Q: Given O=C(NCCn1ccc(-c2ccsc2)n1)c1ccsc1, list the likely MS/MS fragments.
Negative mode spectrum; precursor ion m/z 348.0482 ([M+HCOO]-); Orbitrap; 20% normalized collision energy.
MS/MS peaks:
strong (>30%): 44.998 302.044
medium (5-30%): 149.018
